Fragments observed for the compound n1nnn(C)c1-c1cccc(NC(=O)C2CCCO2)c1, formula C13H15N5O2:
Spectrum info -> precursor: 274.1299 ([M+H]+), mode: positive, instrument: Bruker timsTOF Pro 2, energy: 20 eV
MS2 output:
71.0498 (21, C4H7O+), 148.0879 (43), 176.0935 (183, C8H10N5+), 203.1185 (23), 217.0979 (273), 231.1134 (999), 274.1304 (445, C13H16N5O2+)
Ion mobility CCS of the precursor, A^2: 165.1
